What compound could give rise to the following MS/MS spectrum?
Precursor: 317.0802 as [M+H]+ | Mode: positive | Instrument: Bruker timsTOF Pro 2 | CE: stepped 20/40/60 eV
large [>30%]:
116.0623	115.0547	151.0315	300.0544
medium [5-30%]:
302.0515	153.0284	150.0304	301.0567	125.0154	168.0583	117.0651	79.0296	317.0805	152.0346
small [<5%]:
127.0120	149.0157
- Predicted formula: C15H13ClN4O2
- Structural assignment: NC(=O)c1nccnc1C(=O)NC1CC1c1cccc(Cl)c1
